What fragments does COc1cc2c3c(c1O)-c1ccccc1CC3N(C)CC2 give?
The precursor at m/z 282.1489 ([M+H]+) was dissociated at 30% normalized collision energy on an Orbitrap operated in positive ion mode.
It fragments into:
above 30% of base peak: m/z 219.0805 [C16H11O+], 251.1066 [C17H15O2+]
below 5%: m/z 191.0855 [C15H11+], 236.0830 [C16H12O2+], 282.1489 [C18H20NO2+]
